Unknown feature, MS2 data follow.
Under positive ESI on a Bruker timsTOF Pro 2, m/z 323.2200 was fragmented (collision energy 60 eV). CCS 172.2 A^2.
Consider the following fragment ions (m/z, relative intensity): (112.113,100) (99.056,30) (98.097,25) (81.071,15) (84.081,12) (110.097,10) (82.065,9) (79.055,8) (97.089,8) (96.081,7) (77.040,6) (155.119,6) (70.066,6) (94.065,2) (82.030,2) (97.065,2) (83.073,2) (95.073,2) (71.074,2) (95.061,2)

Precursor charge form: [M+H]+
What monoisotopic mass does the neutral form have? 322.2117
Annotate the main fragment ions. 112.113 C7H14N+; 99.056 C4H7N2O+; 98.097 C6H12N+; 84.081 C5H10N+; 81.071 C6H9+
What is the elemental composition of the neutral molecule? C15H26N6O2
What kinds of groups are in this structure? amide; tertiary amine; pyrrolidine
Putative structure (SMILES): CC1CCC(CNC(=O)CC2(n3cnnn3)CCOCC2)N1C
